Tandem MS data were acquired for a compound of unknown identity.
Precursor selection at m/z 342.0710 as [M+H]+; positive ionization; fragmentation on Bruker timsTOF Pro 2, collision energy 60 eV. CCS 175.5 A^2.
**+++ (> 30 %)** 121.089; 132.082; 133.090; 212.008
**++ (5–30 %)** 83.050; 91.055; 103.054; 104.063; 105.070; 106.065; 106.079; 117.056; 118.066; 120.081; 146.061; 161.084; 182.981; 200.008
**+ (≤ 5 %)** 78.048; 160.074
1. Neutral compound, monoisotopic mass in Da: 341.0627
2. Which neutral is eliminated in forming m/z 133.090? C6H10BrO3
3. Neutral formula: C15H20BrNO3
4. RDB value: 6
5. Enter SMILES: Cc1cc(NC(=O)COCC2CCOC2)cc(C)c1Br
